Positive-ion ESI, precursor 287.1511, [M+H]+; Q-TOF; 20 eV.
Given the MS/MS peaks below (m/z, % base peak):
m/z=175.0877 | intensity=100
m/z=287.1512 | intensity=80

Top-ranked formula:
C15H18N4O2
Give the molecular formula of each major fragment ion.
175.0877 C10H11N2O+
Seeing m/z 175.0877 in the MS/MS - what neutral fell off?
C5H8N2O
Present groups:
lactam; aniline nitrogen; benzene ring
Please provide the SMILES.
CC(C)c1noc(CNc2ccc3c(c2)CCNC3=O)n1
